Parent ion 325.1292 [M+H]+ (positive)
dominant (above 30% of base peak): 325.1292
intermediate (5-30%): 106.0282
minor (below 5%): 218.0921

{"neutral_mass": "324.1222", "candidate_formulas": "C17H24O2S2 (+0.5 ppm), C17H16N4O3 (-1.0 ppm), C9H18ClFN8O2 (-1.9 ppm); 26 CHNOPSFCl formulas within 5 ppm", "formula": "C17H16N4O3", "fragments": "106.0282 C6H4NO+", "rdbe": "12", "smiles": "O=C(c1cccnc1)N1CCC(c2nnc(-c3ccco3)o2)CC1", "instrument": "Orbitrap ID-X", "collision_energy": "20% (normalized)"}
